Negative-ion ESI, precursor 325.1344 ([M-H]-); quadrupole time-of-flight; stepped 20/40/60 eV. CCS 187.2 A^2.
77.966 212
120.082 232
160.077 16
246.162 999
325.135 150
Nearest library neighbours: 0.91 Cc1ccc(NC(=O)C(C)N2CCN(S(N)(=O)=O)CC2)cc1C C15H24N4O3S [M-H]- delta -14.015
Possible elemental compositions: C14H19F5N2O (-0.2 ppm), C14H22N4O3S (+1.3 ppm), C10H22N4O8 (-6.4 ppm), C14H22F4N2S (-7.1 ppm), C17H24FO3P (-9.3 ppm); 44 CHNOPSFCl formulas within 10 ppm
So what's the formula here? C14H22N4O3S
Substructures: amide; tertiary amine; sulfonamide; benzene ring; piperazine
Compound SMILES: Cc1cc(C)cc(NC(=O)CN2CCN(S(N)(=O)=O)CC2)c1
